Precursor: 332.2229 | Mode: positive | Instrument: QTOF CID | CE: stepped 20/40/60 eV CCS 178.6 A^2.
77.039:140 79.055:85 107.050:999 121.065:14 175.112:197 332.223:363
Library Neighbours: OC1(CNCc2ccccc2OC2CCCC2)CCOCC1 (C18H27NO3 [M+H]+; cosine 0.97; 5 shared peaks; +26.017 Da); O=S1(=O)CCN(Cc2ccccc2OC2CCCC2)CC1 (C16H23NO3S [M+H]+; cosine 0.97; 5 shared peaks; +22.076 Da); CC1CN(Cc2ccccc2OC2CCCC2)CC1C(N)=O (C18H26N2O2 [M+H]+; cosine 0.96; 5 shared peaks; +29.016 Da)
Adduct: [M+H]+
Neutral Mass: 331.2147
Formula: C20H29NO3
Fragments: 175.112 C12H15O+, 107.050 C7H7O+, 77.039 C6H5+
Diagnostic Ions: 77.039 = phenyl
Smiles: c1ccc(OC2CCCC2)c(CN2CCOC3(CCOCC3)C2)c1
